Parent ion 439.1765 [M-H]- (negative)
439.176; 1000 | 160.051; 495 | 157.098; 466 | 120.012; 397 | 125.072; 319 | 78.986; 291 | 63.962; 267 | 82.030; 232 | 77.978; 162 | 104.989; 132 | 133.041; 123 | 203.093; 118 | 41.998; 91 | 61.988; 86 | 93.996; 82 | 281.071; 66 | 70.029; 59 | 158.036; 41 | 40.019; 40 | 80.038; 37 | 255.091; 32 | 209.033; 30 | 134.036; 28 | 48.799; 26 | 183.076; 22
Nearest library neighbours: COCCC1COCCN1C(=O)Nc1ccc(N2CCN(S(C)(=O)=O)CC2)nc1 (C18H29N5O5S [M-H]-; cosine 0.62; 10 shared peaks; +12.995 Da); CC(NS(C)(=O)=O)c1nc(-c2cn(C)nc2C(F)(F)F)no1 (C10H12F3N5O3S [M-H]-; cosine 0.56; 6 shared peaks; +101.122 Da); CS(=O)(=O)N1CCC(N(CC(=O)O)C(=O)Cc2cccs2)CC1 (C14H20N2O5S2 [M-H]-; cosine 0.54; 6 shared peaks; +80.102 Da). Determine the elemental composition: C18H28N6O5S. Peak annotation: 160.051 C8H6N3O-, 157.098 C7H13N2O2-, 125.072 C6H9N2O-, 120.012 C3H6NO2S-, 78.986 CH3O2S-. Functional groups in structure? lactam, methoxy, sulfonamide, urea, pyridine, piperazine. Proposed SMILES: COCCN1CCN(C(=O)Nc2ccc(N3CCN(S(C)(=O)=O)CC3)nc2)CC1=O. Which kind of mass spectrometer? Orbitrap ID-X, MSn scans merged into one pseudo-MS2. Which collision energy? merged NCE 20/40/45/60.
